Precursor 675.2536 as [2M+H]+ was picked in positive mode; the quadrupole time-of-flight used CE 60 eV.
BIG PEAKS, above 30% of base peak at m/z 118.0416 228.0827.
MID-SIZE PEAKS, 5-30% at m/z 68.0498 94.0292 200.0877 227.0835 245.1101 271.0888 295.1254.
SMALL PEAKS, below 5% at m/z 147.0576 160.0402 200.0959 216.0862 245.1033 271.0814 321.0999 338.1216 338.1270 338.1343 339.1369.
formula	C19H16FN3O2
precursor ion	C38H33F2N6O4+
fragments	94.0292 C5H4NO+, 68.0498 C4H6N+
groups	amide, benzene ring, aryl fluoride
smiles	N(Cc1ccc(C(=O)Nc2ccc(F)cc2)cc1)C(=O)c1ccc[nH]1
